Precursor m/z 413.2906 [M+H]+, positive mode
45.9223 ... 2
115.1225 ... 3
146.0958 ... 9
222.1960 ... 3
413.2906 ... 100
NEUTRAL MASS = 412.2838
CANDIDATE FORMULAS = C24H36N4O2 (-1.2 ppm), C16H38ClFN8O (-1.9 ppm), C17H36N10S (-2.9 ppm), C18H42Cl2N6 (-3.6 ppm), C17H41FN6S2 (+3.7 ppm); 21 CHNOPSFCl formulas within 5 ppm
FORMULA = C24H36N4O2
SMILES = CCN1CCN(C(=O)CC2CCN(C(=O)C3(c4cccnc4)CCCC3)CC2)CC1
INSTRUMENT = Orbitrap ID-X
COLLISION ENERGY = NCE 20
